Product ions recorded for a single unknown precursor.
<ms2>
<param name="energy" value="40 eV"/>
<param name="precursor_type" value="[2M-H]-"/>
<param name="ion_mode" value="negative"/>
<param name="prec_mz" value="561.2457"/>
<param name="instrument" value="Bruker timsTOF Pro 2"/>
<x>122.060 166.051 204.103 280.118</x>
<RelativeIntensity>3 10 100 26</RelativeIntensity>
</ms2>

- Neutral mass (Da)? 281.1263
- What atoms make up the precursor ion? C28H37N2O10-
- Assign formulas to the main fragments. 280.118 C14H18NO5-; 204.103 C12H14NO2-; 166.051 C8H8NO3-; 122.060 C7H8NO-
- Give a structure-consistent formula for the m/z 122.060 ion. C7H8NO-
- What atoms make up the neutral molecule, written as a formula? C14H19NO5
- Equivalents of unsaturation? 6
- Which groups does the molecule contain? carboxylic acid, amide, methoxy, furan
- Proper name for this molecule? 5-(3-methoxy-3-methylbutanoyl)-4H,5H,6H,7H-furo[3,2-c]pyridine-4-carboxylic acid
- Assigned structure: COC(C)(C)CC(=O)N1CCc2occc2C1C(=O)O
